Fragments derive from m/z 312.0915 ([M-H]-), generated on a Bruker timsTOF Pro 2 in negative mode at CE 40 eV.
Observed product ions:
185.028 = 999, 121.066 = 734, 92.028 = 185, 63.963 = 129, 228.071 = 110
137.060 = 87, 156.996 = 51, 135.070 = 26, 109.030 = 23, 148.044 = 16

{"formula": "C14H19NO5S", "smiles": "CCOc1cccc(S(=O)(=O)N(CC)C2(C(=O)O)CC2)c1"}
